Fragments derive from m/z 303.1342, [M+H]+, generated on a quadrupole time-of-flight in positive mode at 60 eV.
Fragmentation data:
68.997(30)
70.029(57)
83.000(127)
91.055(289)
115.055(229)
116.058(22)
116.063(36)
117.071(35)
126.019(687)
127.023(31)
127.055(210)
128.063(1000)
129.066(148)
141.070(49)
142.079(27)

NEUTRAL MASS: 302.1267
CANDIDATE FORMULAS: C16H18N2O4 (+0.9 ppm), C13H22ClF3O2 (+2.9 ppm), C8H22N4O6S (+3.0 ppm), C11H18F4N2O3 (+5.2 ppm), C9H23FN4O2S2 (+7.5 ppm); 41 CHNOPSFCl formulas within 10 ppm
FORMULA: C16H18N2O4
FRAGMENTS: 128.063 C10H8+; 127.055 C10H7+; 126.019 C5H4NO3+; 115.055 C9H7+; 91.055 C7H7+
SMILES: c1ccccc1C1OCCC1CNC(=O)c1cc(OC)no1
